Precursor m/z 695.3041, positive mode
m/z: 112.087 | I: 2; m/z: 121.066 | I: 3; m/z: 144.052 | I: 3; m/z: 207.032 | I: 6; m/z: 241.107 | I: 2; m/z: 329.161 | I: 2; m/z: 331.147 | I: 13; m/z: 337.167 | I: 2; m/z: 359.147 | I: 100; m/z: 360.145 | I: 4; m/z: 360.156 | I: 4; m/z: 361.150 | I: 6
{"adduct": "[2M+Na]+", "formula": "C19H20N4O2", "precursor_ion": "C38H40N8NaO4+", "smiles": "COc1ccc(C2CCCN2C(=O)Cn2nnc3ccccc32)cc1", "instrument": "Bruker timsTOF Pro 2", "collision_energy": "60 eV", "ccs": "241.4"}
